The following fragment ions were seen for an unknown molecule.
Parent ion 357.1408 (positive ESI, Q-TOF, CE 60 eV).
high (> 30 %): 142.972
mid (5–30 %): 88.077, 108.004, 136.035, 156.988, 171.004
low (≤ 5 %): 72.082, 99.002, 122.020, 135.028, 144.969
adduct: [M+H]+
formula: C17H25ClN2O2S
smiles: CC(C)(CNC(=O)CCSc1ccc(Cl)cc1)N1CCOCC1
name: 3-[(4-chlorophenyl)sulfanyl]-N-[2-methyl-2-(morpholin-4-yl)propyl]propanamide
